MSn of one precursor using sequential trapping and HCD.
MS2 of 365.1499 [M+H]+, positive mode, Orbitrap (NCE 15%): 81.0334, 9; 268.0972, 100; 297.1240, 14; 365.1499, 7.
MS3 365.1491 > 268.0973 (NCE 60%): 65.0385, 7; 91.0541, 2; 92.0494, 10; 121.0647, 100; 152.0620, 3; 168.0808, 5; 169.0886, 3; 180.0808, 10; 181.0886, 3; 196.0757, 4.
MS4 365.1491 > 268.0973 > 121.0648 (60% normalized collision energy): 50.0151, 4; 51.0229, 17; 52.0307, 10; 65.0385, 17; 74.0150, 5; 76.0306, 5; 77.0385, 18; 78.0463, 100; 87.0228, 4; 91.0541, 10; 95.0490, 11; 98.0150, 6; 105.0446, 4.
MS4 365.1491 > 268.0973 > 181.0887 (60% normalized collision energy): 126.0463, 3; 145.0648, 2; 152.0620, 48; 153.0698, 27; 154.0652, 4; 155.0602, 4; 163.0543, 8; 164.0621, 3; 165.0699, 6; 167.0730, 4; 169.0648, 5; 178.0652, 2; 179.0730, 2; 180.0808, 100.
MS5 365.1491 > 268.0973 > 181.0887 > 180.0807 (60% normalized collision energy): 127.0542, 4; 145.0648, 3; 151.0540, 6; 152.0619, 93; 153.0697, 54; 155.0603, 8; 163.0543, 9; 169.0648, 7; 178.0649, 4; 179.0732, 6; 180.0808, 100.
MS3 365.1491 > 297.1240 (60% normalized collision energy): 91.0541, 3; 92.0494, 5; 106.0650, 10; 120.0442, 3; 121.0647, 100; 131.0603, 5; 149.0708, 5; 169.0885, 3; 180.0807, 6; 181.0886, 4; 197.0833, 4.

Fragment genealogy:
C21H21N2O4+ -(C5H7NO)-> C16H14NO3+ -(C8H5NO2)-> C8H9O+
C21H21N2O4+ -(C5H7NO)-> C16H14NO3+ -(C3H3O3)-> C13H11N+ -(H)-> C13H10N+
C21H21N2O4+ -(C4H4O)-> C17H17N2O3+
1. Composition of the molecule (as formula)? C21H20N2O4
2. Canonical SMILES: COc1ccc(CC(=O)Nc2cccc(C(=O)NCc3ccco3)c2)cc1
3. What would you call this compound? N-(2-furylmethyl)-3-{[(4-methoxyphenyl)acetyl]amino}benzamide
